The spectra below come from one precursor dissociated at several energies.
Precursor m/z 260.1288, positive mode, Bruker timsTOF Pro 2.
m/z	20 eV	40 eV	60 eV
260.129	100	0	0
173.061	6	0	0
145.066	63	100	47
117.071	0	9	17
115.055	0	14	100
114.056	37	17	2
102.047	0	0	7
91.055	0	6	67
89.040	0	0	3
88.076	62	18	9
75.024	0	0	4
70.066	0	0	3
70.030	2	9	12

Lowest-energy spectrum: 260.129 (C15H18NO3+) on top. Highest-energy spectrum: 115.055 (C9H7+) on top.
Which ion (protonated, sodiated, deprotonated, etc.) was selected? [M+H]+. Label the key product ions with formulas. 145.066 C10H9O+; 117.071 C9H9+; 115.055 C9H7+; 114.056 C5H8NO2+; 91.055 C7H7+; 88.076 C4H10NO+; 70.030 C3H4NO+. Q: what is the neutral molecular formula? C15H17NO3. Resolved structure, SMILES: Cc1ccc2c(CC(=O)N3CCOCC3)coc2c1. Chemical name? 2-(6-methyl-1-benzofuran-3-yl)-1-(morpholin-4-yl)ethan-1-one.
